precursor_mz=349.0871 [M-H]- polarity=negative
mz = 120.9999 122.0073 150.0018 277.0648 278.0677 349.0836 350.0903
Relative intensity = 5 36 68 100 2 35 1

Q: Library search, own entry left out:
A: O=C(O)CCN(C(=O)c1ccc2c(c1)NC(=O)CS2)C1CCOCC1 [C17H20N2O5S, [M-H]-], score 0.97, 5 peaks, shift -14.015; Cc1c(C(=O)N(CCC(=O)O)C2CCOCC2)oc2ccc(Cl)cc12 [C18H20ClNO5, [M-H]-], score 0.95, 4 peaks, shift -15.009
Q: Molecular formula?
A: C16H18N2O5S
Q: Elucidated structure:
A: O=C(O)CCN(CC1CCCO1)C(=O)c1ncoc1-c1cccs1
Q: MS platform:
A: Bruker timsTOF Pro 2
Q: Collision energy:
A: stepped 20/40/60 eV
Q: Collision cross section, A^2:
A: 190.0
